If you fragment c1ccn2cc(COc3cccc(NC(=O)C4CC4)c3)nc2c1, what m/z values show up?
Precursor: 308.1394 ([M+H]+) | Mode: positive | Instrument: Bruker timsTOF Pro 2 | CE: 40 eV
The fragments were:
peak_mz = 78.035; 105.045; 131.061
RelativeIntensity = 2; 15; 100
assignment = C5H4N+; -; C8H7N2+
CCS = 169.4
